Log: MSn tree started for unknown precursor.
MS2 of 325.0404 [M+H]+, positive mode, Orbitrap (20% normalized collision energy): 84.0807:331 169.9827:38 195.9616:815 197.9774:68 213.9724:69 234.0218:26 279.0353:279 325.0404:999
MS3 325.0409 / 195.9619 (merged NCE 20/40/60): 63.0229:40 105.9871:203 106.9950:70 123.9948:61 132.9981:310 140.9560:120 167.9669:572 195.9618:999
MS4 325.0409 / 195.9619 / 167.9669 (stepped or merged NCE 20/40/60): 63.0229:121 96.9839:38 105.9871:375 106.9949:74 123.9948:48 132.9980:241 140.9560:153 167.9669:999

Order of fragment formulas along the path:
C14H14ClN2O3S+, minus C6H11NO2 gives C8H3ClNOS+, minus CO gives C7H3ClNS+
Question: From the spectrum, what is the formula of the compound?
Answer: C14H13ClN2O3S
Question: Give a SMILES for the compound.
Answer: O=C(O)C1CCCCN1C(=O)c1sc2ncccc2c1Cl
